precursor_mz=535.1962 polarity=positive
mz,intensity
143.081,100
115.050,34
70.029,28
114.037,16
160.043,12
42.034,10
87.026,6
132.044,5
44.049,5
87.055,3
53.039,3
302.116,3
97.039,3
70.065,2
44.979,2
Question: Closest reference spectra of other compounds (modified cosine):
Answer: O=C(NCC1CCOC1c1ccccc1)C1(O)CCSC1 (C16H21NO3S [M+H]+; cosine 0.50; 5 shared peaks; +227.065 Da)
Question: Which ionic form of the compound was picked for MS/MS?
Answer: [M+NH4]+
Question: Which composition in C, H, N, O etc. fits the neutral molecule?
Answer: C23H27N5O7S
Question: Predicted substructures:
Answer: carboxylic acid, amide, lactam, imide, urea, thioether, benzene ring
Question: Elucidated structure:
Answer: C(NC(=O)N1CCN(CC)C(=O)C1=O)(C(=O)NC1C(=O)N2C1SC(C)(C)C2C(=O)O)c1ccccc1
Question: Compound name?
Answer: piperacillin
Question: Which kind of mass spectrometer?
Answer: Orbitrap ID-X, MSn scans merged into one pseudo-MS2
Question: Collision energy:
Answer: stepped or merged NCE 15/20/40/60
